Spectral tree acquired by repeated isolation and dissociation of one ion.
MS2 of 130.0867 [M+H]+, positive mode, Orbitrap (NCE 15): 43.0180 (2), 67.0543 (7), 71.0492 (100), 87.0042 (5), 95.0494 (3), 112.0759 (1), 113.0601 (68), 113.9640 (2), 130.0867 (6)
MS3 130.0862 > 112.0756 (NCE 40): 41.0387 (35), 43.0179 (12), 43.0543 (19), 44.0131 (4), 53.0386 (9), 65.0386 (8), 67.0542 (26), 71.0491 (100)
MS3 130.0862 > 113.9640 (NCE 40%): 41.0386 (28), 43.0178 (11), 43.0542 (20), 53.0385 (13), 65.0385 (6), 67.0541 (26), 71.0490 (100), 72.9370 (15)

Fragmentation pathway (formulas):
C6H12NO2+ -(H2O)-> C6H10NO+
{"formula": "C6H11NO2", "smiles": "C=CC(N)CCC(=O)O", "name": "vigabatrin"}
